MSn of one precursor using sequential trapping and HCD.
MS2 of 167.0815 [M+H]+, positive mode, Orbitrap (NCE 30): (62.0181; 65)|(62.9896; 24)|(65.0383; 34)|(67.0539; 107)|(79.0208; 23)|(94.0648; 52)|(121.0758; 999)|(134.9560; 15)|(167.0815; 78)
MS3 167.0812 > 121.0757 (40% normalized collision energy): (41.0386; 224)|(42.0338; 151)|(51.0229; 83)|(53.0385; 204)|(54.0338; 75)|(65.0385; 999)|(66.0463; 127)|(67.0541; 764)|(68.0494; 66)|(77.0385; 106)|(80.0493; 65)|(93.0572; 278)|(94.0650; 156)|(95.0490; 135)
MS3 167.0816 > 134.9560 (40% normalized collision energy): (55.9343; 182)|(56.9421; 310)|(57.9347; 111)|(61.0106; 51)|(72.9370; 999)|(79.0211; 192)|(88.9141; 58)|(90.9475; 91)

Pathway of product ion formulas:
C8H11N2O2+ -(CH2O2)-> C7H9N2+
FORMULA: C8H10N2O2
SMILES: O=C(O)Cn1cc(C2CC2)cn1
